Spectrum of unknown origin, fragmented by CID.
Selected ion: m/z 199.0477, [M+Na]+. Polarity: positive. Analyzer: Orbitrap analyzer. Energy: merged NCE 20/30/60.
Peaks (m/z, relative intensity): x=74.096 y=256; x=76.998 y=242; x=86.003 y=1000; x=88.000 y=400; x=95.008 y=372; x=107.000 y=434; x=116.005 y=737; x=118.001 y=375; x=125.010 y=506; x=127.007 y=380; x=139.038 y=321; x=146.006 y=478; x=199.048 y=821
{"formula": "C9H8N2O2", "smiles": "Cc1ccn2cnc(C(=O)O)c2c1", "name": "7-methylimidazo[1,5-a]pyridine-1-carboxylic acid"}
